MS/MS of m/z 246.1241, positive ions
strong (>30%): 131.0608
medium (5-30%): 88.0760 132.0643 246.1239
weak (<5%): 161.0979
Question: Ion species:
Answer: [M+H]+
Question: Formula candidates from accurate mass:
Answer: C13H15N3O2 (+1.6 ppm), C8H18F3N3S (-2.2 ppm), C10H16FN3O3 (-3.0 ppm), C10H19ClF3N (+4.1 ppm), C8H15F4N3O (+6.9 ppm); 10 CHNOPSFCl formulas within 10 ppm
Question: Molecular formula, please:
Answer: C13H15N3O2
Question: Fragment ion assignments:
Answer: 131.0608 C8H7N2+; 88.0760 C4H10NO+
Question: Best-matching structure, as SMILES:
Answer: N#Cc1ccc(NCC(=O)N2CCOCC2)cc1
Question: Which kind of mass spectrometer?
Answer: Bruker timsTOF Pro 2
Question: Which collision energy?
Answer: 20 eV
Question: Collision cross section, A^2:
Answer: 162.6
